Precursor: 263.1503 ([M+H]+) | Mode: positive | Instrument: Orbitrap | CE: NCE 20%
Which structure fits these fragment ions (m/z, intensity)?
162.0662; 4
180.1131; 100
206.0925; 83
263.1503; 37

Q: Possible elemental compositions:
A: C13H18N4O2 (+0.2 ppm), C13H26OS2 (+2.0 ppm), C10H19FN4O3 (-4.2 ppm); 4 CHNOPSFCl formulas within 5 ppm
Q: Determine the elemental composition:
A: C13H18N4O2
Q: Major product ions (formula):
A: 206.0925 C10H12N3O2+; 180.1131 C9H14N3O+; 162.0662 C8H8N3O+
Q: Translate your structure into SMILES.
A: O=C(Nc1cccnc1N1CCOCC1)NC1CC1
